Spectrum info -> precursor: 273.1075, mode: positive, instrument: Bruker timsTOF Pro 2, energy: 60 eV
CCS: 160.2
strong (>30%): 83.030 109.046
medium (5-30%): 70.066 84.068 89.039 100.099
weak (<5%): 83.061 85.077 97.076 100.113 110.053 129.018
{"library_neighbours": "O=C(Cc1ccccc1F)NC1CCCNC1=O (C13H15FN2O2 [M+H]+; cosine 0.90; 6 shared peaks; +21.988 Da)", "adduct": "[M+H]+", "formula": "C12H17FN2O2S", "diagnostic_ions": "109.046 = fluorobenzyl", "smiles": "Cc1cc(S(=O)(=O)N2CCN(C)CC2)ccc1F"}
